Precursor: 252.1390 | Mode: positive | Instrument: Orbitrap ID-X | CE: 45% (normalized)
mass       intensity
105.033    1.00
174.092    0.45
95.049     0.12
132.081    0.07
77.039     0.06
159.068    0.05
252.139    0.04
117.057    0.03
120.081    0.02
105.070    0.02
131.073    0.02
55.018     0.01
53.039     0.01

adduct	[M+H]+
diagnostic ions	105.033 = benzoyl, 77.039 = phenyl
formula	C17H17NO
rdbe	10
smiles	Cc1ccc(C)c(NC=CC(=O)c2ccccc2)c1
